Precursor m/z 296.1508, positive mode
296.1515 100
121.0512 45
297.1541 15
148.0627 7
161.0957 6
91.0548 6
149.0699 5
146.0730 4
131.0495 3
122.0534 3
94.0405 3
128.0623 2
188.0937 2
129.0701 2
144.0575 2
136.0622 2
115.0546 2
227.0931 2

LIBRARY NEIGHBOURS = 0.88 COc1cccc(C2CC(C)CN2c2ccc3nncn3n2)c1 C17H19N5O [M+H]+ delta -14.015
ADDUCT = [M+H]+
CANDIDATE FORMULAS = C16H17N5O (+0.7 ppm), C16H25NS2 (+2.3 ppm), C14H22N3O2P (-4.9 ppm), C13H23F2NO2S (+6.0 ppm); 20 CHNOPSFCl formulas within 10 ppm
FORMULA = C16H17N5O
FRAGMENTS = 161.0957 C11H13O+; 148.0627 C6H6N5+; 131.0495 C9H7O+; 121.0512 C5H5N4+; 91.0548 C7H7+
GROUPS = methoxy, benzene ring, pyrrolidine
SMILES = COc1ccc(C2CCCN2c2ccc3nncn3n2)cc1
NAME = 2-(4-methoxyphenyl)-1-{[1,2,4]triazolo[4,3-b]pyridazin-6-yl}pyrrolidine
INSTRUMENT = Bruker timsTOF Pro 2
COLLISION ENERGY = 20/40/60 eV combined
CCS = 172.7
